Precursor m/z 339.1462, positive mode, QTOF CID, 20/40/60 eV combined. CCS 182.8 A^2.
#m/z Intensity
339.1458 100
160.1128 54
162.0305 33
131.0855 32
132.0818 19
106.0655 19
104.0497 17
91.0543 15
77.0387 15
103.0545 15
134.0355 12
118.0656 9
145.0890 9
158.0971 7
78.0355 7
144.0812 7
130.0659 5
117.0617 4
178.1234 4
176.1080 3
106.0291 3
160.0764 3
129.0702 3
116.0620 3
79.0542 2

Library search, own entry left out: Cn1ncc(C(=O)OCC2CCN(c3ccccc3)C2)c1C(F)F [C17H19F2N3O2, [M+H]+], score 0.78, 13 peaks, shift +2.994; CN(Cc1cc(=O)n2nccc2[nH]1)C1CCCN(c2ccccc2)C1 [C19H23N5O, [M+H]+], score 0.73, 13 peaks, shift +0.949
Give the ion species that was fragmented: [M+H]+
Formula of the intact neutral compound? C18H18N4O3
Library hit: (1-phenylpyrrolidin-3-yl)methyl 3-oxo-2H,3H-[1,2,4]triazolo[4,3-a]pyridine-6-carboxylate
Compound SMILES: O=C(OCC1CCN(c2ccccc2)C1)c1ccc2n[nH]c(=O)n2c1
